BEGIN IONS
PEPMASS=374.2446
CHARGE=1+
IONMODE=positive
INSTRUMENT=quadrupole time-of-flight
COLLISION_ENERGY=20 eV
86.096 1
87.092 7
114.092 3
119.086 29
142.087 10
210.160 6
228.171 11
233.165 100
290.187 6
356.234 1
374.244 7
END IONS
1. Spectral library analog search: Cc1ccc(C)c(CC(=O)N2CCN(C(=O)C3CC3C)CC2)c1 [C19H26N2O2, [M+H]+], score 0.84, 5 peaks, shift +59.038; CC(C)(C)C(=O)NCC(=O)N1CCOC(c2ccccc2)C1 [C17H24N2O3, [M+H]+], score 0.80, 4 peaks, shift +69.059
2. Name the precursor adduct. [M+H]+
3. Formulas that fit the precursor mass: C21H31N3O3 (+2.1 ppm), C19H33F2N3S (+2.7 ppm), C19H28FN7 (-4.6 ppm), C17H27N9O (+9.3 ppm); 29 CHNOPSFCl formulas within 10 ppm
4. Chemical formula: C21H31N3O3
5. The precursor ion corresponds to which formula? C21H32N3O3+
6. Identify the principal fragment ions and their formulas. 290.187 C16H24N3O2+; 233.165 C14H21N2O+; 228.171 C11H22N3O2+; 210.160 C11H20N3O+; 142.087 C7H12NO2+; 119.086 C9H11+; 87.092 C4H11N2+
7. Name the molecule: 2-methyl-N-{2-[4-(2-methyl-2-phenylpropanoyl)piperazin-1-yl]-2-oxoethyl}butanamide
8. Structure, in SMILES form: CCC(C)C(=O)NCC(=O)N1CCN(C(=O)C(C)(C)c2ccccc2)CC1
